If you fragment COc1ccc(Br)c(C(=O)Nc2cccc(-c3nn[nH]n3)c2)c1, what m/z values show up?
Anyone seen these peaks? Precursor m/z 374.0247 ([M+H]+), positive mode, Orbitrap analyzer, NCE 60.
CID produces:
**LARGE, over 30%** 78.046 [C6H6+] 124.051 169.936 212.955 [C8H6BrO2+]
**MEDIUM, 5 to 30%** 94.041 95.049 105.044 125.059 135.044 [C8H7O2+] 156.964 [C6H6Br+] 172.959 [C6H6BrO+] 182.955 202.970
**SMALL, up to 5%** 90.033 [C6H4N+] 135.055 198.939 [C7H4BrO2+]
